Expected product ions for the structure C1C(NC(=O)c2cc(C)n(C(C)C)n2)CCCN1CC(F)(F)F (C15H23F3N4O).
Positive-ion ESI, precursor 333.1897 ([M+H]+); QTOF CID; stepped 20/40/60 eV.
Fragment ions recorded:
**INTENSE (> 30 %)** 333.190 [C15H24F3N4O+] / 166.085 [C7H11F3N+] / 109.041 [C5H5N2O+]
**MODERATE (5–30 %)** 151.087 [C8H11N2O+] / 138.054 [C5H7F3N+] / 112.038 [C3H5F3N+] / 110.022 [C3H3F3N+]
**FAINT (≤ 5 %)** 83.011 [C2H2F3+]
